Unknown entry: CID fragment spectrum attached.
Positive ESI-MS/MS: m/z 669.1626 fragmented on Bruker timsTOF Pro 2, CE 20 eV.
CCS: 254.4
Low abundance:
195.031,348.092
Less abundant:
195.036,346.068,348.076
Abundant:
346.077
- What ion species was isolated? [2M+Na]+
- Suggest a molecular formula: C13H17N5OS2
- Enter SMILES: Cc1nc2c(s1)C(N(C)CC(=O)Nc1nncs1)CCC2
- Known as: 2-[methyl(2-methyl-4,5,6,7-tetrahydro-1,3-benzothiazol-7-yl)amino]-N-(1,3,4-thiadiazol-2-yl)acetamide
